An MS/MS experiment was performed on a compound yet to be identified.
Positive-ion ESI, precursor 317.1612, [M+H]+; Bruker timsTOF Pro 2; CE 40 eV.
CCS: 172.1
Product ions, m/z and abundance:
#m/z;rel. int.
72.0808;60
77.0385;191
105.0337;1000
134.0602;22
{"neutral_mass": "316.1535", "precursor_ion": "C16H21N4O3+", "fragments": "105.0337 C7H5O+, 77.0385 C6H5+, 72.0808 C4H10N+", "diagnostic_ions": "105.0337 = benzoyl; 77.0385 = phenyl", "formula": "C16H20N4O3", "rdbe": "9", "groups": "amide; benzene ring", "name": "N-[2-methyl-1-(3-methyl-1,2,4-oxadiazol-5-yl)propyl]-2-(phenylformamido)acetamide", "smiles": "Cc1noc(C(NC(=O)CNC(=O)c2ccccc2)C(C)C)n1"}
